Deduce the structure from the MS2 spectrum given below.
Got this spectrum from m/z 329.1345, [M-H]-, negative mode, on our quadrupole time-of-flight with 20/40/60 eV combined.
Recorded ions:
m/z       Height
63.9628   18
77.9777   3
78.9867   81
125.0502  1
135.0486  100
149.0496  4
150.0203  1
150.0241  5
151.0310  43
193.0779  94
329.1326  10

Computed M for [M-H]-: 329.1345 + 1.0073 = 330.1418
At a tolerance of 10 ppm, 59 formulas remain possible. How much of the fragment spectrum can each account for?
C16H27O3PS -0.2 ppm, 98%
C15H23FN2O3S +1.3 ppm, 100%
C18H22N2O2S +4.8 ppm, 100%
C15H23FN2O3S or C18H22N2O2S? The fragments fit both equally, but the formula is C15H23FN2O3S (+1.3 ppm, RDBE 5).
Can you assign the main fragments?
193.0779 C10H10FN2O-, loss of C5H12O2S
151.0310 C7H4FN2O-, loss of C8H18O2S
135.0486 C5H11O2S-, loss of C10H11FN2O
78.9867 CH3O2S-, loss of C14H19FN2O
63.9628 O2S-, loss of C15H22FN2O
Bond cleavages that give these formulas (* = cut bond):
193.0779 *C(=O)Nc1ccc(F)cc1NC(C)C
151.0310 *Nc1cc(F)ccc1NC(*)=O
135.0486 *CS(=O)(=O)C(C)(C)C
78.9867 *CS(*)(=O)=O
The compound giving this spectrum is N-{4-fluoro-2-[(propan-2-yl)amino]phenyl}-2-(2-methylpropane-2-sulfonyl)acetamide, C15H23FN2O3S, SMILES CC(C)Nc1cc(F)ccc1NC(=O)CS(=O)(=O)C(C)(C)C.
